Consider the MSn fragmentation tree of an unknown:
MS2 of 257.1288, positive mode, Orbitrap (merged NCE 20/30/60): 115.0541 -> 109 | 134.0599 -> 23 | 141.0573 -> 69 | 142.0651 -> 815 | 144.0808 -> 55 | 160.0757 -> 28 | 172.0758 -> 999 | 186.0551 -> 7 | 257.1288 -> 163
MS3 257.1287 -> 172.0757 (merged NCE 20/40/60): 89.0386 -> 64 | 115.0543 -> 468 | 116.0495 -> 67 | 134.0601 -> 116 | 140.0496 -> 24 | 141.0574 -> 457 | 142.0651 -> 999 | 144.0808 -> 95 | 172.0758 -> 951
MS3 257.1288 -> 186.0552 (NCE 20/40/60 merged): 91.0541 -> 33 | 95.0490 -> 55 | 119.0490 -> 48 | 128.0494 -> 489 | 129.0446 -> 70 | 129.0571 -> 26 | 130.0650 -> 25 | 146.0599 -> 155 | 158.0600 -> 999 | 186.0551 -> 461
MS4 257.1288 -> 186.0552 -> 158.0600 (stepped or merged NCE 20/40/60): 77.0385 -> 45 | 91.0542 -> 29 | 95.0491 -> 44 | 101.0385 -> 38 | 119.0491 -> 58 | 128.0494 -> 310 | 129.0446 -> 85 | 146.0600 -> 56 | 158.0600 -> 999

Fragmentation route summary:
C15H17N2O2+ -(C4H7NO)-> C11H10NO+
C15H17N2O2+ -(C4H9N)-> C11H8NO2+ -(CO)-> C10H8NO+
Question: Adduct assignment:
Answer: [M+H]+
Question: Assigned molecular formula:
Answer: C15H16N2O2
Question: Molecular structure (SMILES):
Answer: C(NC(=O)C1CC1)c1c(OC)ccc2cccnc12
